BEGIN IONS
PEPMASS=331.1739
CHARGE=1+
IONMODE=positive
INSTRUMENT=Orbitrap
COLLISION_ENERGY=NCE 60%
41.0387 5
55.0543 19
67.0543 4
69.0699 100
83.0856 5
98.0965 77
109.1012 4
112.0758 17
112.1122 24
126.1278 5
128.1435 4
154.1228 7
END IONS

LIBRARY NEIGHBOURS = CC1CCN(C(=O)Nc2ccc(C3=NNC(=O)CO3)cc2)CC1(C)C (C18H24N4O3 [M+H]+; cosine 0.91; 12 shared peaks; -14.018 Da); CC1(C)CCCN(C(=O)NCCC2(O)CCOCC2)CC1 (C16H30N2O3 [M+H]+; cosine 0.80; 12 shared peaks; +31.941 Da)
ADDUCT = [M+H]+
FORMULA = C15H21F3N4O
PRECURSOR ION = C15H22F3N4O+
FRAGMENTS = 112.1122 C7H14N+, 112.0758 C6H10NO+, 98.0965 C6H12N+, 69.0699 C5H9+, 55.0543 C4H7+
SMILES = CC1CCN(C(=O)NCc2nccc(C(F)(F)F)n2)CC1(C)C
